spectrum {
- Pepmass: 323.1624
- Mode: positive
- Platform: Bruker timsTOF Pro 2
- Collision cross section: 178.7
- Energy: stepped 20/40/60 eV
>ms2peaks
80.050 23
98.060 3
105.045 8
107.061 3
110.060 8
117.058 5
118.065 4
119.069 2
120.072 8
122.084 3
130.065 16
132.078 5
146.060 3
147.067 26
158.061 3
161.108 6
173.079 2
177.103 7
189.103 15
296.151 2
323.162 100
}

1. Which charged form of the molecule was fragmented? [M+H]+
2. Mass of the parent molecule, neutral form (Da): 322.1542
3. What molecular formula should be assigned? C17H18N6O
4. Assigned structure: Cc1cc(C#N)nc(NCC2CC(=O)N(C)C2c2ccncc2)n1
